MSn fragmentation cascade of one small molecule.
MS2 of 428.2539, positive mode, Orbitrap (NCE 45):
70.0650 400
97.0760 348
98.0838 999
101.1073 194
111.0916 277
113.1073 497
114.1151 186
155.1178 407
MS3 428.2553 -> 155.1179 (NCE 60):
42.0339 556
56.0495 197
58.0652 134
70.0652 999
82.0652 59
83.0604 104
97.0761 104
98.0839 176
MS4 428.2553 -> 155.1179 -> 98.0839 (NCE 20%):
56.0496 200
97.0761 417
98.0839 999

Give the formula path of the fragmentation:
C24H34N3O4+ -(C16H19NO3)-> C8H15N2O+ -(C3H5O)-> C5H10N2+
{"adduct": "[M+H]+", "formula": "C24H33N3O4", "name": "ranolazine", "smiles": "Cc1cccc(C)c1NC(=O)CN1CCN(CC(O)COc2ccccc2OC)CC1"}
